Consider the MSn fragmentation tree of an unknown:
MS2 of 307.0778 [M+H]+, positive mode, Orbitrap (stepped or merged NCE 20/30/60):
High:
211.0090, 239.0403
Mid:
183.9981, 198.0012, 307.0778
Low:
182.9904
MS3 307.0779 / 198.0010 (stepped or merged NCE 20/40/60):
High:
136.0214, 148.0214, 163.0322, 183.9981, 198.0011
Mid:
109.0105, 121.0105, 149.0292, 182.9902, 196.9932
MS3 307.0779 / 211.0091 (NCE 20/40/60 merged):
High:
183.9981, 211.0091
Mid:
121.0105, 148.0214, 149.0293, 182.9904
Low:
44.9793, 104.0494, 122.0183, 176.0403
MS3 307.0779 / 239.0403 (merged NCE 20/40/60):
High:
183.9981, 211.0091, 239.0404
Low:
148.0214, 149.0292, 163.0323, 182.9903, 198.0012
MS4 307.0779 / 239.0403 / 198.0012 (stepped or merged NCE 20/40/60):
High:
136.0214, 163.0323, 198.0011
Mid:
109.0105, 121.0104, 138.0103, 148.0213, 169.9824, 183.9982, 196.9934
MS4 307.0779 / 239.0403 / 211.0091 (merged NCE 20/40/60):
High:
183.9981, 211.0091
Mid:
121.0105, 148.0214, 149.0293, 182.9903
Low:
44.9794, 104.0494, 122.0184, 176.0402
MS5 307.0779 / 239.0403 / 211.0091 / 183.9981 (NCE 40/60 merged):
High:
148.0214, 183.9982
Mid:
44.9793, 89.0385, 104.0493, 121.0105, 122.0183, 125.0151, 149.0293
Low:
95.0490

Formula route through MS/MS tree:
C14H16ClN4S+, minus C6H9N2 gives C8H7ClN2S+
C14H16ClN4S+, minus C5H8N2 gives C9H8ClN2S+
C14H16ClN4S+, minus C3H4N2 gives C11H12ClN2S+, minus C3H5 gives C8H7ClN2S+
C14H16ClN4S+, minus C3H4N2 gives C11H12ClN2S+, minus C2H4 gives C9H8ClN2S+, minus CHN gives C8H7ClNS+
{"formula": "C14H15ClN4S", "smiles": "Clc1cc(C)c2nc(NCCCn3ccnc3)sc2c1"}
